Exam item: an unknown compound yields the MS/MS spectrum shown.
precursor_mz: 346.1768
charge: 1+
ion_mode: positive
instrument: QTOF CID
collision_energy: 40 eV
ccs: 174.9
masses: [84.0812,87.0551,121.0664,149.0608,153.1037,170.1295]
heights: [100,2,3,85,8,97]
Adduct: [M+H]+
Formula: C18H23N3O4
Smiles: O=C(Cc1ccc2c(c1)OCCO2)N1CCCC(N2CCNC2=O)C1
